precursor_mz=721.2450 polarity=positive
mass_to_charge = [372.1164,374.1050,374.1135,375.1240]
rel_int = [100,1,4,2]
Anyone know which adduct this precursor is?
[2M+Na]+
Exact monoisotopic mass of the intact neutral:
349.1272
Formula:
C14H21F2N3O3S
Interpreted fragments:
372.1164 C14H21F2N3NaO3S+
Unsaturation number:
5
MS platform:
Bruker timsTOF Pro 2
Energy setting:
20/40/60 eV combined
Collision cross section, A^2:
243.2
